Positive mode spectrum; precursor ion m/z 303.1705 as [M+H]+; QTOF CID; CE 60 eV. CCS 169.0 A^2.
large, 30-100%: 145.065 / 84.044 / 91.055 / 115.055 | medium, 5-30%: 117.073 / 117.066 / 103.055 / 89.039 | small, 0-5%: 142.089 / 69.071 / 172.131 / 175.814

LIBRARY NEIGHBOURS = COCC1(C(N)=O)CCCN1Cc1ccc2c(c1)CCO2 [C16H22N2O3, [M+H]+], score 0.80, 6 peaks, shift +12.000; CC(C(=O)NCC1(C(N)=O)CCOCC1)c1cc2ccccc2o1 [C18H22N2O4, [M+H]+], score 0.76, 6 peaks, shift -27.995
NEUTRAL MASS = 302.1630
FORMULA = C17H22N2O3
RDBE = 8
SMILES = Cc1oc2ccccc2c1CNC(=O)N1CC(C)OC(C)C1
